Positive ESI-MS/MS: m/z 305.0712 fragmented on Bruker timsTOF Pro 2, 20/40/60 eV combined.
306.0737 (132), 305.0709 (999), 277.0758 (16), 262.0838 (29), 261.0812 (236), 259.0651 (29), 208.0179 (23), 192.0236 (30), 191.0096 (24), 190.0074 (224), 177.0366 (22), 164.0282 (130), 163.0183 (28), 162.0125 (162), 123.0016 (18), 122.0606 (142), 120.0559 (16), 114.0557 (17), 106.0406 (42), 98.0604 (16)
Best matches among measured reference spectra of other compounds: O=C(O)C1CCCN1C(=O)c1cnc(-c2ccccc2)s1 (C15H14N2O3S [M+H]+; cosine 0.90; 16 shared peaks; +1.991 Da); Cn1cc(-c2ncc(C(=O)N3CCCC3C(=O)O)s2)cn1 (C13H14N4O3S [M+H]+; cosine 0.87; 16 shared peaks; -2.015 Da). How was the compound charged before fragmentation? [M+H]+. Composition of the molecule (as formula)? C13H12N4O3S. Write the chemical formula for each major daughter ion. 261.0812 C12H13N4OS+, 190.0074 C8H4N3OS+, 164.0282 C7H6N3S+, 162.0125 C7H4N3S+. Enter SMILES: O=C(O)C1CCCN1C(=O)c1cnc(-c2ncccn2)s1. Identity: (2R)-1-[2-(pyrimidin-2-yl)-1,3-thiazole-5-carbonyl]pyrrolidine-2-carboxylic acid.
